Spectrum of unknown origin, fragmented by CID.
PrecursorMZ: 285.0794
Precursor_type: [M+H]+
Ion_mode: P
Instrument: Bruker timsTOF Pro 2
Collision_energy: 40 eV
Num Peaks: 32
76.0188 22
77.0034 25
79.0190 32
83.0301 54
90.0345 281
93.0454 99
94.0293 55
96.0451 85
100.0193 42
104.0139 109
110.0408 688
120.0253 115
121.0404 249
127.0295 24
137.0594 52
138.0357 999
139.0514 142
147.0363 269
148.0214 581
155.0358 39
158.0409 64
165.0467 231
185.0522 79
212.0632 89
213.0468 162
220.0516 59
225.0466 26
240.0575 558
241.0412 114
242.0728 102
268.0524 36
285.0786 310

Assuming [M+H]+, subtracting the adduct gives 285.0794 - 1.0073 = 284.0721 Da for the neutral.
39 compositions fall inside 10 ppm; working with C14H9FN4O2 (+4.1 ppm; RDBE 12).
Proposed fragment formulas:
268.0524 C14H7FN3O2+, loss of ammonia (H3N)
242.0728 C13H9FN3O+, loss of isocyanic acid (CHNO)
240.0575 C13H7FN3O+, loss of formamide (or NH3 + CO) (CH3NO)
212.0632 C12H7FN3+, loss of C2H3NO2
165.0467 C8H6FN2O+, loss of C6H4N2O
148.0214 C8H3FNO+, loss of C6H7N3O
147.0363 C8H4FN2+, loss of C6H6N2O2
139.0514 C6H7N2O2+, loss of C8H3FN2
94.0293 C5H4NO+, loss of C9H6FN3O
Fragment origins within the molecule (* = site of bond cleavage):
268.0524 *C(=O)c1cncc(Oc2ncnc3c(F)cccc23)c1
242.0728 *c1cncc(Oc2ncnc3c(F)cccc23)c1
240.0575 *c1cncc(Oc2ncnc3c(F)cccc23)c1
165.0467 *Oc1ncnc2c(F)cccc12
Top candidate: 5-[(8-fluoroquinazolin-4-yl)oxy]pyridine-3-carboxamide, C14H9FN4O2, SMILES NC(=O)c1cncc(Oc2ncnc3c(F)cccc23)c1
